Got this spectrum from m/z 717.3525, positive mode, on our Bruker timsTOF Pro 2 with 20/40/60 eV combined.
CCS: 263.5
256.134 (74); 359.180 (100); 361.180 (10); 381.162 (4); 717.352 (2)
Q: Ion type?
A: [2M+H]+
Q: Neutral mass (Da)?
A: 358.1715
Q: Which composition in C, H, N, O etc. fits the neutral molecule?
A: C20H26N2O2S
Q: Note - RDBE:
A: 9
Q: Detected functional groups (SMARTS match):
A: amide, thioether, benzene ring
Q: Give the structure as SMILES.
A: C12CCC(C1)CC2CC(=O)Nc1cccc(C(=O)N2CCSCC2)c1
